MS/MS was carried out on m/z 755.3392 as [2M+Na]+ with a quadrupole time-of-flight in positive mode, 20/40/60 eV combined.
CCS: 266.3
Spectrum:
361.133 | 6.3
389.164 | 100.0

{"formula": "C22H23FN2O2", "precursor_ion": "C44H46F2N4NaO4+", "groups": "amide, lactam, benzene ring, aryl fluoride", "smiles": "c1ccc(NC(=O)C2(c3cccc(F)c3)CCC2)cc1CN1CCCC1=O"}
